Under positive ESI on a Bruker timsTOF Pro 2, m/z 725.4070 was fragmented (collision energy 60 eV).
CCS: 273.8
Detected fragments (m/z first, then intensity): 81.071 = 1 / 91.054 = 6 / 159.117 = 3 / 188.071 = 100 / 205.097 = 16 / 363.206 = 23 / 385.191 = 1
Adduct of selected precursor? [2M+H]+. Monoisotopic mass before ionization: 362.1994. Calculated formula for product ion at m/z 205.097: C11H13N2O2+. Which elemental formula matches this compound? C23H26N2O2. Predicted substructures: amide; lactam; benzene ring. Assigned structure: O=C(NCC1(c2ccccc2)CCCC1)c1cccc(N2CCCC2=O)c1.
